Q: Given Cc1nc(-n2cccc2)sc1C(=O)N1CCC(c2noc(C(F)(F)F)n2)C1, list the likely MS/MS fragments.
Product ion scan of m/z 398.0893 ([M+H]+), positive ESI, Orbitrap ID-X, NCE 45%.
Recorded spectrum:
{"data": [[70.9948, 2], [104.0492, 4], [110.0056, 13, "C5H4NS+"], [119.0602, 3], [122.0055, 6], [163.0323, 43, "C8H7N2S+"], [191.0273, 100, "C9H7N2OS+"], [231.0590, 6, "C12H11N2OS+"], [233.0555, 5], [260.0856, 6, "C13H14N3OS+"], [398.0903, 7, "C16H15F3N5O2S+"]]}
